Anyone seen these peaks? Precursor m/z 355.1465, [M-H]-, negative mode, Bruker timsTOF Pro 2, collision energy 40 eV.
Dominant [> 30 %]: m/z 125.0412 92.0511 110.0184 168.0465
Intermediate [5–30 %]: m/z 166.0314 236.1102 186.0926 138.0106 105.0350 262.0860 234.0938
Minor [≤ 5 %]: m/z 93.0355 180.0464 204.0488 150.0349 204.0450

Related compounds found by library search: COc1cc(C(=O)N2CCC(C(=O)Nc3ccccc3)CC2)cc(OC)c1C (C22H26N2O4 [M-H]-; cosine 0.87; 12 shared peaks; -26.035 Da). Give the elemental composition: C20H21FN2O3. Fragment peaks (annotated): 168.0465 C8H7FNO2-; 166.0314 C8H5FNO2-; 125.0412 C7H6FO-; 110.0184 C6H3FO-; 92.0511 C6H6N-. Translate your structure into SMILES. C1C(C(=O)Nc2ccccc2)CCCN1C(=O)c1ccc(OC)c(F)c1.
